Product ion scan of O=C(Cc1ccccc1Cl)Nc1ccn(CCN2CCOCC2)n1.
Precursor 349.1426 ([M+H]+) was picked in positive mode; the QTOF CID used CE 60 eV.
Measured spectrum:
strong (>30%): 114.0924
medium (5-30%): 70.0664 84.0818
weak (<5%): 86.0974 125.0165
